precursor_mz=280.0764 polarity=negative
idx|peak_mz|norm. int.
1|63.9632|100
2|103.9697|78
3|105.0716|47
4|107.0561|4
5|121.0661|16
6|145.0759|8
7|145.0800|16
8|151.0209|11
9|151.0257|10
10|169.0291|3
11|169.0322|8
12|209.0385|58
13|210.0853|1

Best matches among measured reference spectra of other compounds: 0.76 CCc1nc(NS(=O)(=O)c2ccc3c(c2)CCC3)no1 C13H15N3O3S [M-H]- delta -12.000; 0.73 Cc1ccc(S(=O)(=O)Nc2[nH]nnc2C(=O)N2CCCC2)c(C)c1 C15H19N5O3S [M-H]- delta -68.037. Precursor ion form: [M-H]-. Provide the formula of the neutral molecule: C12H15N3O3S. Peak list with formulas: 169.0322 C8H9O2S-; 151.0209 C8H7OS-; 105.0716 C8H9-; 63.9632 O2S-. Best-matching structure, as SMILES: CCc1nnc(NS(=O)(=O)c2ccc(C)cc2C)o1. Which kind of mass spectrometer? Bruker timsTOF Pro 2. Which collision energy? 60 eV. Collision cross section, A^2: 164.7.
